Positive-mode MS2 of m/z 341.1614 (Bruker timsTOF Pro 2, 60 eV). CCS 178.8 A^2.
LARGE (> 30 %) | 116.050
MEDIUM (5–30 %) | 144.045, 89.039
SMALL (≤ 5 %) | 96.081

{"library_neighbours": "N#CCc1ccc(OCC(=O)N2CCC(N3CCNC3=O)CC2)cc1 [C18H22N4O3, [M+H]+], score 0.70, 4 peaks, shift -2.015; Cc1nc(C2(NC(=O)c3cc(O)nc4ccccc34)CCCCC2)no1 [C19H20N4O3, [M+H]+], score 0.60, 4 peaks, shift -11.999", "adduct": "[M+H]+", "formula": "C18H20N4O3", "rdbe": "11", "smiles": "Cc1noc(CC2(O)CCCN(C(=O)c3cccc4cc[nH]c34)C2)n1", "name": "1-(1H-indole-7-carbonyl)-3-[(3-methyl-1,2,4-oxadiazol-5-yl)methyl]piperidin-3-ol"}
